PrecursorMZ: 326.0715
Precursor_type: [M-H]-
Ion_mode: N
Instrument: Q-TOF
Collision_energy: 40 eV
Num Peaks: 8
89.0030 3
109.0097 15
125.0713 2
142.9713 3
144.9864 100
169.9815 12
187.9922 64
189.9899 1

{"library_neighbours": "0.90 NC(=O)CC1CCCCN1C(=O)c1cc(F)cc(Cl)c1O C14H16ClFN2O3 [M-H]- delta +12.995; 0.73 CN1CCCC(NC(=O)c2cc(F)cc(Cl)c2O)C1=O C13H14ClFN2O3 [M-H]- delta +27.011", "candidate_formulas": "C14H15ClFN3O3 (+0.5 ppm), C12H17ClF3N3S (+1.2 ppm), C8H16ClFN7O2P (+3.7 ppm), C16H14N3O3P (+4.6 ppm), C12H15Cl2N7 (+6.7 ppm); 68 CHNOPSFCl formulas within 10 ppm", "formula": "C14H15ClFN3O3", "smiles": "CC(C)c1noc(CCNC(=O)c2cc(F)cc(Cl)c2O)n1"}
